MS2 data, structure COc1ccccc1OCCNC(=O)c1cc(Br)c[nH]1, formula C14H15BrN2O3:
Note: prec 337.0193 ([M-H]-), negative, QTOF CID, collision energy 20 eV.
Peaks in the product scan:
108.0223: 285 C6H4O2-, 123.0459: 555 C7H7O2-, 168.9413: 24 C5H2BrN2-, 182.9554: 46 C6H4BrN2-, 212.9670: 1000 C7H6BrN2O-
CCS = 173.3
